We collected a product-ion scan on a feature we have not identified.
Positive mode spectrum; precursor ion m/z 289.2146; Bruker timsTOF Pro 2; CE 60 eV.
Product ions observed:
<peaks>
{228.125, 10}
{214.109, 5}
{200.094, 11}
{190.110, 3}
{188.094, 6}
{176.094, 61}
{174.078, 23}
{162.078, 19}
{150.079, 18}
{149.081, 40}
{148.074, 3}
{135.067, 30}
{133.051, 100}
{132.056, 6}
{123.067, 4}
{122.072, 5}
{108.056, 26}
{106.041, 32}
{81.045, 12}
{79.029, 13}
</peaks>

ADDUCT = [M+H]+
NEUTRAL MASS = 288.2062
FRAGMENTS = 228.125 C12H14N5+; 200.094 C10H10N5+; 176.094 C8H10N5+; 174.078 C8H8N5+; 162.078 C7H8N5+; 150.079 C6H8N5+; 135.067 C6H7N4+; 133.051 C6H5N4+
FORMULA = C15H24N6
GROUPS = tertiary amine; piperazine; imidazole; pyrimidine
SMILES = CN1CCN(c2ncnc3c2ncn3C)CC1C(C)(C)C
